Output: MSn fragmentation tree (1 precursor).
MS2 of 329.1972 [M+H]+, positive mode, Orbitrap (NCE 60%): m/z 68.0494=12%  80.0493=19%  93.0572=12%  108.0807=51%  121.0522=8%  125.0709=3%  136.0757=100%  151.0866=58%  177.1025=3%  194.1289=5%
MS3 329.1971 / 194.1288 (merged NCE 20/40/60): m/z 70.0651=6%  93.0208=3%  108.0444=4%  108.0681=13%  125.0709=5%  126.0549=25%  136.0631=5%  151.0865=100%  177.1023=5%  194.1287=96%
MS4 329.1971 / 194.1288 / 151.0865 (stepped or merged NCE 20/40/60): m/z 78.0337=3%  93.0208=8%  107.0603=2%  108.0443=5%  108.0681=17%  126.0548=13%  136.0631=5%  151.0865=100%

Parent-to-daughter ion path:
C18H25N4O2+, minus C8H9NO gives C10H16N3O+, minus C2H5N gives C8H11N2O+
1. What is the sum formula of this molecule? C18H24N4O2
2. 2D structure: COc1ccnc(N2CCN(C(=O)c3cc[nH]c3C(C)C)CC2)c1
